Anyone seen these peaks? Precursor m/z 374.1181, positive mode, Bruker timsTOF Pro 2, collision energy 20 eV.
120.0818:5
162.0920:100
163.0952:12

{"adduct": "[M+H]+", "neutral_mass": "373.1096", "formula": "C18H19N3O4S", "precursor_ion": "C18H20N3O4S+", "fragments": "162.0920 C10H12NO+, 120.0818 C8H10N+", "smiles": "c1cccc2c(CS(=O)(=O)NC(C)c3cccc(NC(C)=O)c3)noc12"}
